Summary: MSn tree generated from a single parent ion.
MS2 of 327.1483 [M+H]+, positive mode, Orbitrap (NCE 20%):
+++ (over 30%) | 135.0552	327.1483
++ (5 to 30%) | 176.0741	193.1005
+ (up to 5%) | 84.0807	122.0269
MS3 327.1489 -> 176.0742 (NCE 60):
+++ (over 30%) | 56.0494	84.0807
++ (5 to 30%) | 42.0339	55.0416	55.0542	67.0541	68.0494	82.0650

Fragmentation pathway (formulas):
C14H23N4O3S+ -(C7H9N3O)-> C7H14NO2S+
formula: C14H22N4O3S
smiles: CCc1ncncc1C(=O)NC1CCN(S(=O)(=O)CC)CC1
